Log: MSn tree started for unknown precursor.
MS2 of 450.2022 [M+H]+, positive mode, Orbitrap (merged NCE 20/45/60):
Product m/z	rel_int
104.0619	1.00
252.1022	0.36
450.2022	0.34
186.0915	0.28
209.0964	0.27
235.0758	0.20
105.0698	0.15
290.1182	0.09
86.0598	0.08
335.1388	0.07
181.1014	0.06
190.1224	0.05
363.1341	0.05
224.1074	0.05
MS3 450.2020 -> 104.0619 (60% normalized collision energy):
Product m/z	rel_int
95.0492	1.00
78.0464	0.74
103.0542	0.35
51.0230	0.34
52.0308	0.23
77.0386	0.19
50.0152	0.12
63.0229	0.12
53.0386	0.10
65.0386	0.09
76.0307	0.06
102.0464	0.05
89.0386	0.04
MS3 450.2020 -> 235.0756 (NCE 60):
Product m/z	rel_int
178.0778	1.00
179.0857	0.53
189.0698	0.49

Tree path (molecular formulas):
C25H28N3O5+ -(C17H20N3O5)-> C8H8+
C25H28N3O5+ -(C9H17N3O3)-> C16H11O2+
Determine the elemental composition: C25H27N3O5
How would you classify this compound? Isoindoles and derivatives
Any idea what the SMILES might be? O=C1CCC(N2Cc3c(OCc4ccc(CN5CCOCC5)cc4)cccc3C2=O)C(=O)N1
What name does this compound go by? Iberdomide
